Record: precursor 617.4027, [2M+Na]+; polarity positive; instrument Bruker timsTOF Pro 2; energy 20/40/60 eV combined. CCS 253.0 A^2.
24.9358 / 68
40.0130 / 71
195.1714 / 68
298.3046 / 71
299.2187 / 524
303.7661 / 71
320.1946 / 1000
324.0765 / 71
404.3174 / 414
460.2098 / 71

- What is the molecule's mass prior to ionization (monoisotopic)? 297.2052
- Chemical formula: C15H27N3O3
- Annotated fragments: 320.1946 C15H27N3NaO3+
- Sum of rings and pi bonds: 4
- Write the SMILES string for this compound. CN1CCC(C(=O)NCCN2CCOCC2(C)C)CC1=O
